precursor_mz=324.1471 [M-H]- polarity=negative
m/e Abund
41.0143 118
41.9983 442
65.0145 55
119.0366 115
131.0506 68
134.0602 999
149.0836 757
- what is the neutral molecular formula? C17H19N5O2
- Putative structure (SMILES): CCc1nn(C)c2n[nH]c(NC(=O)C3CCc4cccc(O)c43)c12
- Any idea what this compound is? N-{4-ethyl-6-methyl-1H,6H-[1,2]diazolo[3,4-c]pyrazol-3-yl}-7-hydroxy-2,3-dihydro-1H-indene-1-carboxamide
- Instrument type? Orbitrap ID-X
- CE: NCE 60%
